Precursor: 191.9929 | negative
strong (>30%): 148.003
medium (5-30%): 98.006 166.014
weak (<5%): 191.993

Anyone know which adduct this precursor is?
[M-H]-
Which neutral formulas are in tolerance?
C9H4FNOS (+2.1 ppm), C6H5F2NO2S (-3.8 ppm), C8H3NO5 (-4.9 ppm)
Which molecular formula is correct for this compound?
C6H5F2NO2S
Fragment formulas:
148.003 C5H4F2NS-, 98.006 C4H4NS-
How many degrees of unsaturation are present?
4
Elucidated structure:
Cc1csc(C(F)(F)C(=O)O)n1
Which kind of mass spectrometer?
Orbitrap ID-X
Collision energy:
15% (normalized)
